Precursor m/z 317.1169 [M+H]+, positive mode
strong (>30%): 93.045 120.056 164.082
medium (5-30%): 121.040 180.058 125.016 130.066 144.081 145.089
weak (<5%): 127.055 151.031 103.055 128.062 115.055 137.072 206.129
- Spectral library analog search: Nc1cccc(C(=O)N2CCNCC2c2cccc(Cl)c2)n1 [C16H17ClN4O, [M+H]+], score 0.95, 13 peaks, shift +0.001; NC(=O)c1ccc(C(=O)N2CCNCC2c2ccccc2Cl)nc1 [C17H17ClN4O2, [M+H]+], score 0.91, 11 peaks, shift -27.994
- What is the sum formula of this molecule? C16H17ClN4O
- Please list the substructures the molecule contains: amide; secondary amine; benzene ring; pyridine; piperazine; aryl chloride
- Structure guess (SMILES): Nc1cccc(C(=O)N2CCNCC2c2ccccc2Cl)n1
- Instrument: Bruker timsTOF Pro 2
- Energy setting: 40 eV
- CCS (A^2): 172.9
